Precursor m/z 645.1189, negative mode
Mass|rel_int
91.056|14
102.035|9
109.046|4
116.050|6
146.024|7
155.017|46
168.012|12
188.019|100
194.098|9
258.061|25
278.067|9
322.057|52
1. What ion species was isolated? [2M-H]-
2. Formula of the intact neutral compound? C15H14FNO4S
3. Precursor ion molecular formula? C30H27F2N2O8S2-
4. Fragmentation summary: 188.019 C7H7FNO2S-, 168.012 C7H6NO2S-, 155.017 C7H7O2S-, 116.050 C8H6N-, 109.046 C7H6F-, 102.035 C7H4N-, 91.056 C7H7-
5. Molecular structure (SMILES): c1ccc(C(=O)O)cc1CNS(=O)(=O)c1c(C)cccc1F
6. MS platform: Bruker timsTOF Pro 2
7. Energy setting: 60 eV
8. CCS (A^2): 230.2
